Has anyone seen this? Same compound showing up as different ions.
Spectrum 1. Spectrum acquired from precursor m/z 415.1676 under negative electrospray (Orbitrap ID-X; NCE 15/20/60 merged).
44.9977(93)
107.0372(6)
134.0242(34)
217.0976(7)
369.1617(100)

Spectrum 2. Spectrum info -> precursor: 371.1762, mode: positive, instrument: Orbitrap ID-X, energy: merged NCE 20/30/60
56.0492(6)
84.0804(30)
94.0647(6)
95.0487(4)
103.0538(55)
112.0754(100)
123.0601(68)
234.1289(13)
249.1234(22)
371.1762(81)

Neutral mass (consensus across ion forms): 370.1694 from 415.1676 as [M+HCOO]-; 370.1689 from 371.1762 as [M+H]+
1. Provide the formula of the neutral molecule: C21H23FN2O3
2. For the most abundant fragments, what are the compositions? from the [M+H]+ precursor, 249.1234 C13H17N2O3+, 123.0601 C8H8F+, 112.0754 C6H10NO+, 103.0538 C8H7+, 84.0804 C5H10N+
3. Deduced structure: c1(NC(=O)C2CCN(C(C)c3ccccc3F)CC2)ccc2c(c1)OCO2
